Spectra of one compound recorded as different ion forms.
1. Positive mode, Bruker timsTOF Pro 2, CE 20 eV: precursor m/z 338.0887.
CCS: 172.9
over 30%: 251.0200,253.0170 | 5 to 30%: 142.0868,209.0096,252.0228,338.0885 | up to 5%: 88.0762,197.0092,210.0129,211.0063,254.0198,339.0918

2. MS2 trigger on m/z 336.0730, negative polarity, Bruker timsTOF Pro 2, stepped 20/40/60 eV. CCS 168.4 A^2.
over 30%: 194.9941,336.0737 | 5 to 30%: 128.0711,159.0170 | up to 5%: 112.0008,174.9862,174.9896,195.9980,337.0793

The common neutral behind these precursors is 337.0814 from 338.0887 as [M+H]+, 337.0803 from 336.0730 as [M-H]-.
Assigned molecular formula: C13H15ClF3N3O2
Peak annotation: from the [M+H]+ precursor, 251.0200 C9H7ClF3N2O+, 209.0096 C7H5ClF3N2+, 142.0868 C7H12NO2+
SMILES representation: O=C(CCNc1ncc(C(F)(F)F)cc1Cl)N1CCOCC1
What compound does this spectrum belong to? 3-{[3-chloro-5-(trifluoromethyl)pyridin-2-yl]amino}-1-(morpholin-4-yl)propan-1-one
